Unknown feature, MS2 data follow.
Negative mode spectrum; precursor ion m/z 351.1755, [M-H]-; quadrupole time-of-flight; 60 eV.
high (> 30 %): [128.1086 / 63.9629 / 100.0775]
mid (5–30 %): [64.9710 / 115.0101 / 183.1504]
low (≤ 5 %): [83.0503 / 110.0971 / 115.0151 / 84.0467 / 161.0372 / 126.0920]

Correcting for [M-H]-, the parent compound comes out at 351.1755 + 1.0073 = 352.1828 Da.
Searched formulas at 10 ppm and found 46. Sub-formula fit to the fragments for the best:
C15H29FN2O4S -1.2 ppm, 100%
C18H28N2O3S +2.0 ppm, 100%
C12H29N6O2PS +5.0 ppm, 100%
C15H32N2O3S2 -7.5 ppm, 100%
The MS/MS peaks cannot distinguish C18H28N2O3S from C15H32N2O3S2. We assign C18H28N2O3S (+2.0 ppm error, RDBE 6).
Subformula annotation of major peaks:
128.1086 C7H14NO-, loss of C11H13NO2S
115.0101 C4H5NOS-, loss of C14H22NO2
100.0775 C5H10NO-, loss of C13H17NO2S
64.9710 HO2S-, loss of C18H26N2O
63.9629 O2S-, loss of C18H27N2O
Fragment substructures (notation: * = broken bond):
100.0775 *N(*)C(=O)CC(C)C
Compound: Cc1ccccc1CS(=O)(=O)NC1CCN(C(=O)CC(C)C)CC1; Formula: C18H28N2O3S
